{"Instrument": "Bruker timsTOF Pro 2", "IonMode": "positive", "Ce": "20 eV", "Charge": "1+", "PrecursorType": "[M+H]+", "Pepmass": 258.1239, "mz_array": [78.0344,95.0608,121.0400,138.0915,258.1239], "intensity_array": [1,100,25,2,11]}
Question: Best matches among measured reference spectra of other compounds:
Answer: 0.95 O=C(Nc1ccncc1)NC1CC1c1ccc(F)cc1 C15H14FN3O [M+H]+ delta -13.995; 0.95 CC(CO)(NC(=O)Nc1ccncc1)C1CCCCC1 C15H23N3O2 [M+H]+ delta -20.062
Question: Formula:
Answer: C14H15N3O2
Question: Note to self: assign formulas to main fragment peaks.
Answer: 121.0400 C6H5N2O+; 95.0608 C5H7N2+
Question: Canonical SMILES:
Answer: n1ccc(NC(=O)NC(CO)c2ccccc2)cc1
Question: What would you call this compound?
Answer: 1-(2-hydroxy-1-phenylethyl)-3-(pyridin-4-yl)urea
